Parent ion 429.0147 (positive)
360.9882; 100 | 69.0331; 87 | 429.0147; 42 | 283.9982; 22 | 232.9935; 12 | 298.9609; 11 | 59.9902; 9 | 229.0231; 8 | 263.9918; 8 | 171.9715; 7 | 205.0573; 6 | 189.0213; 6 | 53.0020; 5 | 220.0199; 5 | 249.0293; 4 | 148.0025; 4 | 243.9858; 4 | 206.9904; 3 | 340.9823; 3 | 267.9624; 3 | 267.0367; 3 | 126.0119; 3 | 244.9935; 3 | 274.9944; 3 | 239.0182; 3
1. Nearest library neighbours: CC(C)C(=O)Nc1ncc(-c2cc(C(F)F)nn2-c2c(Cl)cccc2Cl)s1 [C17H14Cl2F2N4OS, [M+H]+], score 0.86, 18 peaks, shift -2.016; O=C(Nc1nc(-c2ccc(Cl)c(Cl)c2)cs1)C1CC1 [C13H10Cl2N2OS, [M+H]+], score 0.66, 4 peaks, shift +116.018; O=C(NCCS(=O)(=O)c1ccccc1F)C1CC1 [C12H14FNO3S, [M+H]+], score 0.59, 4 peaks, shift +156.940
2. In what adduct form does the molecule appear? [M+H]+
3. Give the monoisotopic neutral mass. 428.0077
4. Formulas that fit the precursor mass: C17H12Cl2F2N4OS (-0.6 ppm), C10H15Cl2F5O8 (+2.4 ppm), C16H16Cl2F2O5S (+2.5 ppm); 167 CHNOPSFCl formulas within 5 ppm
5. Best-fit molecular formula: C17H12Cl2F2N4OS
6. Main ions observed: 360.9882 C13H9Cl2F2N4S+; 340.9823 C13H8Cl2FN4S+; 69.0331 C4H5O+; 53.0020 C3HO+
7. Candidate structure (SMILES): O=C(Nc1ncc(-c2cc(C(F)F)nn2-c2c(Cl)cccc2Cl)s1)C1CC1
8. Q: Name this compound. BMS-3
9. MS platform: Orbitrap ID-X, MSn scans merged into one pseudo-MS2
10. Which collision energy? merged NCE 20/30/40/60
